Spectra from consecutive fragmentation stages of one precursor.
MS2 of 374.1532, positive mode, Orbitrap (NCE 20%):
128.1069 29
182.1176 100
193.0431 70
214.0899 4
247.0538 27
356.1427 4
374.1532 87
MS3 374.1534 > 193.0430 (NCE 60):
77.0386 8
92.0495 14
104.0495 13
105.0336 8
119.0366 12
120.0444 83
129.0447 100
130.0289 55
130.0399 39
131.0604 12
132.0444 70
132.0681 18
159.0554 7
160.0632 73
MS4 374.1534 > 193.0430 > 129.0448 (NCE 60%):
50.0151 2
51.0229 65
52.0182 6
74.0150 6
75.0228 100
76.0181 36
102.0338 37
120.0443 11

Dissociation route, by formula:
C19H24N3O3S+ -(C10H15NO2)-> C9H9N2OS+ -(CH4OS)-> C8H5N2+
Question: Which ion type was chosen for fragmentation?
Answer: [M+H]+
Question: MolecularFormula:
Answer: C19H23N3O3S
Question: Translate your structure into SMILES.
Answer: O=C(CCSCc1nc(=O)c2ccccc2[nH]1)N1C2CCC1CC(O)C2
